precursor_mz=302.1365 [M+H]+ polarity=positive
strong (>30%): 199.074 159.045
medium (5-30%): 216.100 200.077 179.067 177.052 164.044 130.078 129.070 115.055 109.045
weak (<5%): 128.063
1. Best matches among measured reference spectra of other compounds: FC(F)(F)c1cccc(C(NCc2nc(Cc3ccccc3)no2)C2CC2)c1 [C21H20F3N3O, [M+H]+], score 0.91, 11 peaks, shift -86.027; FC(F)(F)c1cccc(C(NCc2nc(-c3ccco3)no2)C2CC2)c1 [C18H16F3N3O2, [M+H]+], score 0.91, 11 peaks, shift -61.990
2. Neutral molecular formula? C15H18F3NO2
3. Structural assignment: COC(C)C(=O)NC(c1cccc(C(F)(F)F)c1)C1CC1
4. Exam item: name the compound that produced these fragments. N-[(R)-cyclopropyl[3-(trifluoromethyl)phenyl]methyl]-2-methoxypropanamide
5. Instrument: Bruker timsTOF Pro 2
6. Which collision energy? stepped 20/40/60 eV
7. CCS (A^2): 167.1
